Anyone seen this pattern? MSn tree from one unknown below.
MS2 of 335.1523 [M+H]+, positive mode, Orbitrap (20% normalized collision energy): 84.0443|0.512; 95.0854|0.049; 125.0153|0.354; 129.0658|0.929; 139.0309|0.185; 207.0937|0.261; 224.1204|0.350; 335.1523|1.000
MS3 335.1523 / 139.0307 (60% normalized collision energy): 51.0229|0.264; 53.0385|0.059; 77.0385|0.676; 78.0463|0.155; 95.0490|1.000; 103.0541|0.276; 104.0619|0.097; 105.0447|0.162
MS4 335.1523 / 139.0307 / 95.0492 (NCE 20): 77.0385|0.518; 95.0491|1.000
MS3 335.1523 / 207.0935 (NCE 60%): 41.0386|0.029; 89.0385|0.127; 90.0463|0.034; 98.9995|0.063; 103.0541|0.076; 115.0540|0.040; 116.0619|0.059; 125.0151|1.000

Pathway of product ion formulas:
C18H24ClN2O2+, minus C10H16N2O2 gives C8H8Cl+
C18H24ClN2O2+, minus C5H8N2O2 gives C13H16Cl+
Q: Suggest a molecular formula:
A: C18H23ClN2O2
Q: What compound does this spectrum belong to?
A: N-{[1-(4-chlorophenyl)cyclohexyl]methyl}-5-oxopyrrolidine-2-carboxamide
Q: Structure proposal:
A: O=C1CCC(C(=O)NCC2(c3ccc(Cl)cc3)CCCCC2)N1
